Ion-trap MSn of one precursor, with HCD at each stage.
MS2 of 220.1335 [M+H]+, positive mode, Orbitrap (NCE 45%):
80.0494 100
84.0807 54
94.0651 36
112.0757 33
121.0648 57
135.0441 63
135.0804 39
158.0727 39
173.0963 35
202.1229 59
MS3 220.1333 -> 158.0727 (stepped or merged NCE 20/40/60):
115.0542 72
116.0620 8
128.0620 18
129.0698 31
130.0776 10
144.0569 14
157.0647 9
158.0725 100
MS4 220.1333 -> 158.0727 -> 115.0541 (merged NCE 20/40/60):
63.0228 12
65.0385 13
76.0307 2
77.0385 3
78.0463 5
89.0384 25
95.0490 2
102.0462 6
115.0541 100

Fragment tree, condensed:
C13H18NO2+ -(C2H8NO)-> C11H10O+ -(C2H3O)-> C9H7+
1. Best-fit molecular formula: C13H17NO2
2. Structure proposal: COc1ccc(C(=O)C2CCNCC2)cc1
